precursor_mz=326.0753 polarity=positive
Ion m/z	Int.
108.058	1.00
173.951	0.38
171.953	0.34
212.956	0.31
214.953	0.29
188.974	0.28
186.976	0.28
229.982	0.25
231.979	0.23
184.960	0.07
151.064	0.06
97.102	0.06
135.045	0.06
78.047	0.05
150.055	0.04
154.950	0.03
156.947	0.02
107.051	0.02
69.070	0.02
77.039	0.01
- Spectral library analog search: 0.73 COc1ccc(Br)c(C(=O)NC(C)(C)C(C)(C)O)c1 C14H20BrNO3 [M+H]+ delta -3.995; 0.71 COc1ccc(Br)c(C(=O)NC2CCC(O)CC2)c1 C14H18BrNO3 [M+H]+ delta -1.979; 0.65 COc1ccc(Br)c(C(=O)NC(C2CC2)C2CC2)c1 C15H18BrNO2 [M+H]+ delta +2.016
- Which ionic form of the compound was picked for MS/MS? [M+H]+
- Give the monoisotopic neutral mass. 325.0677
- Which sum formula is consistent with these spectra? C15H20BrNO2
- Assign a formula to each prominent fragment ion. 229.982 C8H9BrNO2+, 212.956 C8H6BrO2+, 186.976 C7H8BrO+, 171.953 C6H5BrO+, 108.058 C7H8O+
- Identify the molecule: 2-bromo-5-methoxy-N-(4-methylcyclohexyl)benzamide
- Resolved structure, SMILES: COc1ccc(Br)c(C(=O)NC2CCC(C)CC2)c1
- Which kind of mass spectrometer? Bruker timsTOF Pro 2
- Which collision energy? 40 eV
- CCS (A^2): 167.6
